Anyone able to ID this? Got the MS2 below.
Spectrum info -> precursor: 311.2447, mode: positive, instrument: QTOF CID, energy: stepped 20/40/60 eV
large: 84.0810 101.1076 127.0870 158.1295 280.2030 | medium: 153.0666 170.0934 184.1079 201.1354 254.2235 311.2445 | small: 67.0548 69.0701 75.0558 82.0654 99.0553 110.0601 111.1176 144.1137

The [M+H]+ assignment implies a neutral mass of 311.2447 - 1.0073 = 310.2374 Da.
Candidate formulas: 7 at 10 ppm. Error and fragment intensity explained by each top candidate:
C9H30N10S -0.4 ppm, 58%
C16H30N4O2 +1.8 ppm, 100%
C11H31ClN8 +4.5 ppm, 35%
C9H27FN10O +6.7 ppm, 67%
C16H30N4O2 accounts for m/z 170.0934 as C7H12N3O2+, something the runner-up C9H27FN10O cannot do.
Selected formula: C16H30N4O2 (error +1.8 ppm, RDBE 4).
Interpretation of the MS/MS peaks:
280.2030 C15H26N3O2+, loss of methylamine (CH5N)
254.2235 C14H28N3O+, loss of C2H3NO
184.1079 C8H14N3O2+, loss of C8H17N
170.0934 C7H12N3O2+, loss of C9H19N
158.1295 C7H16N3O+, loss of C9H15NO
153.0666 C7H9N2O2+, loss of C9H22N2
127.0870 C6H11N2O+, loss of C10H20N2O
101.1076 C5H13N2+, loss of C11H18N2O2
84.0810 C5H10N+, loss of C11H21N3O2; tetrahydropyridinium (piperidine type)
Each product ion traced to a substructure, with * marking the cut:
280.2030 *C(=O)NC1CCN(C(=O)NC2CCCCCCC2)CC1
254.2235 *NC1CCN(C(=O)NC2CCCCCCC2)CC1
184.1079 *C(=O)N1CCC(NC(=O)NC)CC1
158.1295 *N1CCC(NC(=O)NC)CC1
Identified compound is N-cyclooctyl-4-[(methylcarbamoyl)amino]piperidine-1-carboxamide; C16H30N4O2; CNC(=O)NC1CCN(C(=O)NC2CCCCCCC2)CC1
